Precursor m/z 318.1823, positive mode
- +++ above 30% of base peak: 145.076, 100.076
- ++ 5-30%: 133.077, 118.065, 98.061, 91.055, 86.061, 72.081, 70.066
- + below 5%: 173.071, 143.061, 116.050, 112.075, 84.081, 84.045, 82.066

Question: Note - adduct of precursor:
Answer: [M+H]+
Question: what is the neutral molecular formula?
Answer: C17H23N3O3
Question: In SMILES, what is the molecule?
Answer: COCCC1COCCN1C(=O)Cn1cnc2ccc(C)cc21
Question: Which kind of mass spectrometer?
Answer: Bruker timsTOF Pro 2
Question: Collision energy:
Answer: 60 eV
Question: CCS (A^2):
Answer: 176.3
